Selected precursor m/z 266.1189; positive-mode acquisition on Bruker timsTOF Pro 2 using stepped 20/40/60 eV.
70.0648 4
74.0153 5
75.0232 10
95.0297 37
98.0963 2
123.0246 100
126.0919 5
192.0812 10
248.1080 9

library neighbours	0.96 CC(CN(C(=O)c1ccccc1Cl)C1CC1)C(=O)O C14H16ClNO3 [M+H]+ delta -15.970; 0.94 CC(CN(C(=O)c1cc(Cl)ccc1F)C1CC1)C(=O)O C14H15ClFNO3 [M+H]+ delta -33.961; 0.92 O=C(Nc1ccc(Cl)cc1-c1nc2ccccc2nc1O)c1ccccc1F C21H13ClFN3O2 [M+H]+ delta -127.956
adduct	[M+H]+
candidate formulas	C14H16FNO3 (+0.8 ppm), C7H16FN7OS (-1.8 ppm), C9H17ClFN5O (+4.0 ppm), C9H19N3O4S (+7.5 ppm); 17 CHNOPSFCl formulas within 10 ppm
formula	C14H16FNO3
rdbe	7
smiles	CC(CN(C(=O)c1ccccc1F)C1CC1)C(=O)O
